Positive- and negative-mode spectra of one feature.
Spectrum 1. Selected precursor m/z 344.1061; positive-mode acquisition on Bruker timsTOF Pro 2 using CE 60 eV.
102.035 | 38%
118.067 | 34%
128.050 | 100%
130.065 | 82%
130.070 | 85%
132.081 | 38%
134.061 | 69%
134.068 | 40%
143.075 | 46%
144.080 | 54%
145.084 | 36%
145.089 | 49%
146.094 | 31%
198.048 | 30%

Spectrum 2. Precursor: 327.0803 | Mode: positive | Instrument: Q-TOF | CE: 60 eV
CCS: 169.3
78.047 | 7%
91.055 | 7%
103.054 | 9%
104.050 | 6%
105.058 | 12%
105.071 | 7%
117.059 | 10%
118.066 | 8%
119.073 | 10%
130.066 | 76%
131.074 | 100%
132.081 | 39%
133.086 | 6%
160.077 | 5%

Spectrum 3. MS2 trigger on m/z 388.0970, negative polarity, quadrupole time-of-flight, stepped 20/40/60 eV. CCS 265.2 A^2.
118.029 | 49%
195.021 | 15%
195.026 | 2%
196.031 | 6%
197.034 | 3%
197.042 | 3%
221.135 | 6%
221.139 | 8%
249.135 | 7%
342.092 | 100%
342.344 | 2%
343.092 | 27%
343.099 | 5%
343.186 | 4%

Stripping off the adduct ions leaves 343.0988 from 344.1061 as [M+H]+, 343.0996 from 327.0803 as [M+H-NH3]+, 343.0988 from 388.0970 as [M+HCOO]-.
FORMULA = C17H17N3O3S
FRAGMENTS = from the [M+H]+ precursor, 145.089 C10H11N+; 144.080 C10H10N+; 134.061 C8H8NO+; 130.065 C9H8N+; 128.050 C9H6N+
SMILES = N#Cc1cccc(OCCN2CCc3cc(S(N)(=O)=O)ccc32)c1
